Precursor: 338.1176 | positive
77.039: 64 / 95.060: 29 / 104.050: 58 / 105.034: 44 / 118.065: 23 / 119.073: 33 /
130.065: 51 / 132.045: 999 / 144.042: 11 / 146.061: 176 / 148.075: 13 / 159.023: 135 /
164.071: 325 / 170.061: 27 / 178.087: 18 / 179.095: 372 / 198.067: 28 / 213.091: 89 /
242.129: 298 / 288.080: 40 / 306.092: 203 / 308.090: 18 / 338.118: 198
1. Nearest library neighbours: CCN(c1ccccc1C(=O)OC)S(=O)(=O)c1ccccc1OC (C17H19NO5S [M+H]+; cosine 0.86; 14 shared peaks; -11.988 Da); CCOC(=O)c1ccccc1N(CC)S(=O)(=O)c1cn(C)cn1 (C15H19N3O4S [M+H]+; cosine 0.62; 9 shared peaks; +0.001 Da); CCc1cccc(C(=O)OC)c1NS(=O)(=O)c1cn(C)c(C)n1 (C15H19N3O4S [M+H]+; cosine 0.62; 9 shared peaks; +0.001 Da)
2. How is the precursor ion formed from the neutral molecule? [M+H]+
3. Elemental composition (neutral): C15H19N3O4S
4. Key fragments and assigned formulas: 306.092 C14H16N3O3S+; 179.095 C10H13NO2+; 164.071 C9H10NO2+; 146.061 C9H8NO+; 132.045 C8H6NO+; 130.065 C9H8N+; 104.050 C7H6N+; 77.039 C6H5+
5. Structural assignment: CCN(c1ccccc1C(=O)OC)S(=O)(=O)c1cn(C)c(C)n1
6. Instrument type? Bruker timsTOF Pro 2
7. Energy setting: 20/40/60 eV combined
8. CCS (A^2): 172.6
